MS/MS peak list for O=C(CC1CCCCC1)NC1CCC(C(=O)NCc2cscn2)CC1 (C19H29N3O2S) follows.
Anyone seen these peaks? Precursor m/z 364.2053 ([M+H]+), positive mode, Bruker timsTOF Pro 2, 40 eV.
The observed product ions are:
126.092:100%(C7H12NO+) 115.034:38%(C4H7N2S+) 98.007:24%(C4H4NS+) 222.107:23%(C11H16N3S+)
97.102:7%(C7H13+) 81.071:5%(C6H9+) 223.091:4%(C11H15N2OS+) 240.117:3%(C11H18N3OS+)
Collision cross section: 190.3
